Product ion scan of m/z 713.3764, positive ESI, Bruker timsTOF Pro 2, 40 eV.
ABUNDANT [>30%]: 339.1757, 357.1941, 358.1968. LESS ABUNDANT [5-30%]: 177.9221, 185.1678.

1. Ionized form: [2M+H]+
2. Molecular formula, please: C19H24N4O3
3. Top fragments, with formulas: 357.1941 C19H25N4O3+
4. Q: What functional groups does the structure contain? amide; alcohol; pyrrolidine; furan
5. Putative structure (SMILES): C1CC1c1n[nH]c(C2CN(C(=O)c3cc(CO)c(C)o3)CC2C2CC2)n1
